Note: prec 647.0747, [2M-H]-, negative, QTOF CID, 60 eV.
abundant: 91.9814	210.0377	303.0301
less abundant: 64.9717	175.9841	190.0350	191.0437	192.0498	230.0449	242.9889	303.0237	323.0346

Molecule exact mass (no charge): 324.0414
Which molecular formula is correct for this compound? C11H14F2N2O3S2
Q: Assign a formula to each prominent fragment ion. 175.9841 C5H6NO2S2-; 91.9814 CH2NO2S-; 64.9717 HO2S-
Which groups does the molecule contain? amide, sulfonamide, thiophene
Top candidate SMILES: CNS(=O)(=O)c1csc(C(=O)N(CC(F)F)C2CC2)c1
